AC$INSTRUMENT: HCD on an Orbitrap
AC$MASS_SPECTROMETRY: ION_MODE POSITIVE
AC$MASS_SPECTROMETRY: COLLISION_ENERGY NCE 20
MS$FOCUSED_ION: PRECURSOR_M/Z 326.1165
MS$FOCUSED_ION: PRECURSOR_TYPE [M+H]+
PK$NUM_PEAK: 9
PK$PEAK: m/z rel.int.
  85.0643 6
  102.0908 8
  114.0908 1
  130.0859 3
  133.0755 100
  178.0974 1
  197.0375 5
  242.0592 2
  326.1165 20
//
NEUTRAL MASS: 325.1096
PRECURSOR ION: C14H20N3O4S+
FRAGMENTS: 197.0375 C8H9N2O2S+, 133.0755 C8H9N2+, 130.0859 C6H12NO2+, 102.0908 C5H12NO+, 85.0643 C5H9O+
FORMULA: C14H19N3O4S
RDBE: 7
GROUPS: amide; aniline nitrogen; sulfonamide; benzene ring
SMILES: CN1c2ccccc2N(CC(=O)NCC2CCCO2)S1(=O)=O
